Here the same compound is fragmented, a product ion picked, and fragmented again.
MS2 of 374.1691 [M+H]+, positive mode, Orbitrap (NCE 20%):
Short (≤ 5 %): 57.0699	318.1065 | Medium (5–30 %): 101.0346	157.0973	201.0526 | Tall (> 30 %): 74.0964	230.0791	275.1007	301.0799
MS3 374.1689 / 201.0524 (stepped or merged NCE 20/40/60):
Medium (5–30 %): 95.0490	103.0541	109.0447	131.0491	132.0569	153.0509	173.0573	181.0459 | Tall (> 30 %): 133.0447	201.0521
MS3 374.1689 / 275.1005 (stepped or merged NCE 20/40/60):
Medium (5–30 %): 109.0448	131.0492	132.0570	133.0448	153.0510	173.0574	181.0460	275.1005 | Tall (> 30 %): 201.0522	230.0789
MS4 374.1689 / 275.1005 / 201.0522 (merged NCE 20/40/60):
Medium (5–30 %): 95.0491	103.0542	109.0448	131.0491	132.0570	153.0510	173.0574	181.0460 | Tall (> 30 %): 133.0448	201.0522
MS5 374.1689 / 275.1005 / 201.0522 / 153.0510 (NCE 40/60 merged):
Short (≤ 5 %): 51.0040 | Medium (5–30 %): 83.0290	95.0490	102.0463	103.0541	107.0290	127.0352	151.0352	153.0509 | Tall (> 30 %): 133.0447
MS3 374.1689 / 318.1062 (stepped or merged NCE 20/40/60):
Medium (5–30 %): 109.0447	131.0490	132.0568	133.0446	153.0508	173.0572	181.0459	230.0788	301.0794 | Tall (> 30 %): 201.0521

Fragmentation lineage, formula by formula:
C17H23F3N3O3+, minus C7H15N3O2 gives C10H8F3O+
C17H23F3N3O3+, minus C5H9NO gives C12H14F3N2O2+, minus C2H6N2O gives C10H8F3O+, minus CHFO gives C9H7F2+
C17H23F3N3O3+, minus C4H8 gives C13H15F3N3O3+
Based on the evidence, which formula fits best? C17H22F3N3O3
Tentative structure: CC(C)(C)NC(=O)NC(=O)CNC1Cc2ccccc2OC1C(F)(F)F
